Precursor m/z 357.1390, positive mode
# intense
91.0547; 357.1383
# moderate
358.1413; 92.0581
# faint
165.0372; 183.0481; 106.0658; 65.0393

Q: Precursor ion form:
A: [M+H]+
Q: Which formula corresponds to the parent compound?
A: C18H20N4O2S
Q: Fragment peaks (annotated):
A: 91.0547 C7H7+
Q: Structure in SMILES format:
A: CC(C)c1ccccc1S(=O)(=O)Nc1cn(Cc2ccccc2)nn1
Q: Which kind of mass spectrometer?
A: Bruker timsTOF Pro 2
Q: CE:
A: 20/40/60 eV combined
Q: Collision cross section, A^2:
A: 268.8
